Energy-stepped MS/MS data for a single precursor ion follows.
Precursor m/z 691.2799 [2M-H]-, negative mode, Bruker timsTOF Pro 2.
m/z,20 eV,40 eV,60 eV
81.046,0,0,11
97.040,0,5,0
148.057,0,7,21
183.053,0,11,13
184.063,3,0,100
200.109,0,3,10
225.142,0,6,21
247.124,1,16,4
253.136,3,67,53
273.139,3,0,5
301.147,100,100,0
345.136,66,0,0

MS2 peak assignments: 345.136 C17H18FN4O3-, 301.147 C16H18FN4O-, 183.053 C6H7N4O3-, 148.057 C9H7FN-. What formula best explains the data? C17H19FN4O3. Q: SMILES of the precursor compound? O=C(Cn1cc(C(=O)O)nn1)NC(c1ccccc1F)C1CCCC1.
